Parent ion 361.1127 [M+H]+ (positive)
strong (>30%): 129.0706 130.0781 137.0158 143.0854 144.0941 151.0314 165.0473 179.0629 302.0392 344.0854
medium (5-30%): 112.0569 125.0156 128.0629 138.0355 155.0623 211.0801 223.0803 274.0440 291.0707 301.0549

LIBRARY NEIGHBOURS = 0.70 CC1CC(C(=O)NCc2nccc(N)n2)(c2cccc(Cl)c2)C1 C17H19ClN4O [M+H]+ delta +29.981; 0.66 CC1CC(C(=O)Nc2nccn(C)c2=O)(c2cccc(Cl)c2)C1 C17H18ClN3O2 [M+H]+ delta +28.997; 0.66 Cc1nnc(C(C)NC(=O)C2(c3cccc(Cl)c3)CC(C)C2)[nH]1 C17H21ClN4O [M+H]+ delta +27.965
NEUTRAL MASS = 360.1041
FORMULA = C19H18ClFN2O2
SMILES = C1(C)CC(C(=O)Nc2ccc(F)c(C(N)=O)c2)(c2cccc(Cl)c2)C1
NAME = 5-[1-(3-chlorophenyl)-3-methylcyclobutaneamido]-2-fluorobenzamide
INSTRUMENT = Bruker timsTOF Pro 2
COLLISION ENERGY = 40 eV
CCS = 193.0
